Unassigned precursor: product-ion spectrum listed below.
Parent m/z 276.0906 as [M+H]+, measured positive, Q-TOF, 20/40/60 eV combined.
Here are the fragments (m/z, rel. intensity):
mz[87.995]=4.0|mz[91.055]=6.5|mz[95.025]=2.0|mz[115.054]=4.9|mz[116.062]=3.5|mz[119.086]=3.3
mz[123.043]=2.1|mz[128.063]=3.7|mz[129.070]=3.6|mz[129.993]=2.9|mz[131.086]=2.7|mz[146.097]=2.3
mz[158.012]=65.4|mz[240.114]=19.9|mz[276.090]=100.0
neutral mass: 275.0825
precursor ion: C14H15ClN3O+
fragments: 240.114 C14H14N3O+, 158.012 C5H5ClN3O+, 91.055 C7H7+
neutral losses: ClH (hydrogen chloride) to 240.114
diagnostic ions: 91.055 = benzyl/tropylium
formula: C14H14ClN3O
rdbe: 9
groups: benzene ring; aryl chloride
smiles: Cc1ccc2c(c1)CN(c1cn[nH]c(=O)c1Cl)CC2
